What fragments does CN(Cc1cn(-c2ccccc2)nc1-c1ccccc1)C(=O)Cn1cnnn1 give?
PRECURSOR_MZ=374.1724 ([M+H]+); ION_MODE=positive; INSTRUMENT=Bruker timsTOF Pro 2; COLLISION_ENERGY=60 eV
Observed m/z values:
[232.0991, 33]; [231.0922, 46]; [218.0856, 26]; [217.0872, 28]; [216.0814, 26]; [204.0808, 12]; [190.0683, 10]; [189.0706, 11]; [178.0781, 11]; [140.0499, 10]; [130.0656, 87]; [128.0498, 11]; [117.0577, 33]; [116.0499, 15]; [115.0545, 13]; [104.0507, 36]; [103.0544, 53]; [90.0460, 8]; [89.0388, 8]; [77.0386, 100]
CCS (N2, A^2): 184.7
